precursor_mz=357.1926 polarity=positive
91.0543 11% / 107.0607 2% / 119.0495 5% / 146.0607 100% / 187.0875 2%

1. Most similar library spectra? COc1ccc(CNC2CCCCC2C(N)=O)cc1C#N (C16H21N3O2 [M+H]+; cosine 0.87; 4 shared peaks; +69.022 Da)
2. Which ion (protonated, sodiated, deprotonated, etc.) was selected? [M+H]+
3. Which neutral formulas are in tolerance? C19H24N4O3 (+1.4 ppm), C13H26F2N4O5 (-5.1 ppm), C10H29N8O2PS (-5.2 ppm), C17H31F3S2 (+9.5 ppm); 52 CHNOPSFCl formulas within 10 ppm
4. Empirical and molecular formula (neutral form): C19H24N4O3
5. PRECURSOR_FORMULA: C19H25N4O3+
6. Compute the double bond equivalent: 10
7. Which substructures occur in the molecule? methoxy; secondary amine; nitrile; benzene ring; pyrazole
8. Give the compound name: 2-methoxy-5-({[(2R,3S)-2-[1-(2-methoxyethyl)-1H-pyrazol-4-yl]oxolan-3-yl]amino}methyl)benzonitrile
9. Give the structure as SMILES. C1(NCc2ccc(OC)c(C#N)c2)CCOC1c1cnn(CCOC)c1
10. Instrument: Bruker timsTOF Pro 2
11. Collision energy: 40 eV
12. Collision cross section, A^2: 182.3
